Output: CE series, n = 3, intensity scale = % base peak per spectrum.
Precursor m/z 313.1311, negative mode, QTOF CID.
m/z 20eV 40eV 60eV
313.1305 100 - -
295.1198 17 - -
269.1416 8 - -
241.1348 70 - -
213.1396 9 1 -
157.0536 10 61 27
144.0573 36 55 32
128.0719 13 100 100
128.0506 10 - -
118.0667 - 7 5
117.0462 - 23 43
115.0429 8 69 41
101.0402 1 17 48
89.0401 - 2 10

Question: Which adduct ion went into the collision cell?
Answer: [M+Cl]-
Question: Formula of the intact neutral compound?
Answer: C15H22N2O3
Question: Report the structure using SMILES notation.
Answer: O=C(CC1=CCCCC1)NCCN1C(=O)CCCC1=O
Question: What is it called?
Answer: 2-(cyclohex-1-en-1-yl)-N-[2-(2,6-dioxopiperidin-1-yl)ethyl]acetamide
